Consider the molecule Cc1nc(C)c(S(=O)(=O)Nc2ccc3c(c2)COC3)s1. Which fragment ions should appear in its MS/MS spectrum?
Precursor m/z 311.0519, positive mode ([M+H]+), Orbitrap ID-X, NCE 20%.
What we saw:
[Ion at 107.073, int. 0.02; Ion at 113.029, int. 0.05; Ion at 114.037, int. 0.05; Ion at 134.060, int. 0.12; Ion at 135.068, int. 0.12; Ion at 177.999, int. 0.10; Ion at 311.052, int. 1.00]
